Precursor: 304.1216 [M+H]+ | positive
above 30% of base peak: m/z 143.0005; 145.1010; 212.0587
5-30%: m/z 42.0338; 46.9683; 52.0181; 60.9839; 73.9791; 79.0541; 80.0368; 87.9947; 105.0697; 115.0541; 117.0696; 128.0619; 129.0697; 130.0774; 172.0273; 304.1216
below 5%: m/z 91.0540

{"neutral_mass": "303.1138", "candidate_formulas": "C8H20Cl2FN7 (+0.6 ppm), C13H21NO5S (+0.9 ppm), C16H18ClN3O (+1.6 ppm), C14H23ClNO2P (-3.9 ppm); 17 CHNOPSFCl formulas within 5 ppm", "formula": "C16H18ClN3O", "precursor_ion": "C16H19ClN3O+", "fragments": "212.0587 C9H11ClN3O+, 145.1010 C11H13+, 143.0005 C5H4ClN2O+", "smiles": "Cc1ccccc1C1CCCN1C(=O)c1c(Cl)cnn1C", "name": "4-CHLORO-1-METHYL-5-[2-(2-METHYLPHENYL)PYRROLIDINE-1-CARBONYL]-1H-PYRAZOLE", "instrument": "Orbitrap ID-X, MSn scans merged into one pseudo-MS2", "collision_energy": "NCE 20/30/40/60 merged"}
